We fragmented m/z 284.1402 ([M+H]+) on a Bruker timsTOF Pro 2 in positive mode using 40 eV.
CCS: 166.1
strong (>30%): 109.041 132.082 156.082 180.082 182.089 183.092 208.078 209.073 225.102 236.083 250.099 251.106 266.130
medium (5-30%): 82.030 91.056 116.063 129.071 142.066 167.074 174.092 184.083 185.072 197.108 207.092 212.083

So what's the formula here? C16H17N3O2. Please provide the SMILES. COc1cc(C(=O)N2c3ccccc3CC2(C)C)ncn1.
